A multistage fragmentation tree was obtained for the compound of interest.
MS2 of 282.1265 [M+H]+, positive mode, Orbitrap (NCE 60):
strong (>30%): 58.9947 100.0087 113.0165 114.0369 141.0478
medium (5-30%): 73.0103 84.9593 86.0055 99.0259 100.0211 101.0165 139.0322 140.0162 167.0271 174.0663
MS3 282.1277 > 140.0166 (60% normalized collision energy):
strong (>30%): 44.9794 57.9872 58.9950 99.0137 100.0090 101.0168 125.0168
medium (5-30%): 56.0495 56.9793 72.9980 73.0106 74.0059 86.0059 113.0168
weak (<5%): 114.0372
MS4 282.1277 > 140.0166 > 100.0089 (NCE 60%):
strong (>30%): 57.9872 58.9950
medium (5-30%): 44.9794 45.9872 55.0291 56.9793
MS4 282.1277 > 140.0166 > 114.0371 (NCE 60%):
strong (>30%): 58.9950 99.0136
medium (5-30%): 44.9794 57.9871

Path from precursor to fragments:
C13H20N3O2S+ -(C7H14N2O)-> C6H6NOS+
1. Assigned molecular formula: C13H19N3O2S
2. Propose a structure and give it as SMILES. CC(NC(=O)c1cnc(NC2CC2)s1)C1CCOC1
